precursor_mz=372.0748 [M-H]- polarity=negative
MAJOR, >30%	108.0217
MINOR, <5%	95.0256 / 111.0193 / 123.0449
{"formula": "C18H16ClN3O4", "fragments": "123.0449 C7H7O2-", "smiles": "O=C(Nc1nonc1-c1ccc(Cl)cc1)C(C)Oc1ccccc1OC", "name": "N-[4-(4-chlorophenyl)-1,2,5-oxadiazol-3-yl]-2-(2-methoxyphenoxy)propanamide", "instrument": "Bruker timsTOF Pro 2", "collision_energy": "60 eV", "ccs": "180.9"}
